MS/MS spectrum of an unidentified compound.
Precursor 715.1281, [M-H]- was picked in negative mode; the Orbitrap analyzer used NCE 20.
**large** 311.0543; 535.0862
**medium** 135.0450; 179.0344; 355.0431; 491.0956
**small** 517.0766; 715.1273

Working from [M-H]-: M = 715.1281 + 1.0073 = 716.1354 Da.
How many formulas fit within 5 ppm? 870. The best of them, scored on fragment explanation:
C38H22ClN10O2P +0.1 ppm, 100%
C34H27F3O14 +0.1 ppm, 100%
C40H28O11S +0.2 ppm, 100%
C34H18F6N8O4 -0.2 ppm, 100%
C36H28O16 -3.3 ppm, 100%
Fragment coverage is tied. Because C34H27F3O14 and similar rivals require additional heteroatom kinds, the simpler C36H28O16 is chosen (-3.3 ppm; RDBE 23).
Fragment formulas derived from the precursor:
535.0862 C27H19O12-, loss of C9H8O4
517.0766 C27H17O11-, loss of C9H10O5
491.0956 C26H19O10-, loss of C10H8O6
355.0431 C18H11O8-, loss of C18H16O8
311.0543 C17H11O6-, loss of C19H16O10
179.0344 C9H7O4-, loss of C27H20O12
135.0450 C8H7O2-, loss of C28H20O14
Classify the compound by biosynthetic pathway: Shikimates and Phenylpropanoids > Lignans > Neolignans
Spectrum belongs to Schizotenuin A (C36H28O16); structure given as O=C(C=Cc1cc(O)c2oc(-c3ccc(O)c(O)c3)c(C(=O)OC(Cc3ccc(O)c(O)c3)C(=O)O)c2c1)OC(Cc1ccc(O)c(O)c1)C(=O)O.
